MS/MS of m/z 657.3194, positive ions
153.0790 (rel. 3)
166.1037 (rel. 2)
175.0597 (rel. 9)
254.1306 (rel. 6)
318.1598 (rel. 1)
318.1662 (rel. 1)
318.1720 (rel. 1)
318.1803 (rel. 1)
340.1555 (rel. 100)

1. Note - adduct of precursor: [2M+Na]+
2. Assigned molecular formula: C16H20FN5O
3. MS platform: Bruker timsTOF Pro 2
4. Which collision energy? 40 eV
5. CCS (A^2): 251.3
